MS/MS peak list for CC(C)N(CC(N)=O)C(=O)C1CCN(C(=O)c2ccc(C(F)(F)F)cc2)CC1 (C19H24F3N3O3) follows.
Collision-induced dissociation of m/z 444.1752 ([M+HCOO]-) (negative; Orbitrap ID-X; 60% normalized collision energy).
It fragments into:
strong (>30%): 44.9980
medium (5-30%): 41.9983 [CNO-] 115.0879 [C5H11N2O-]
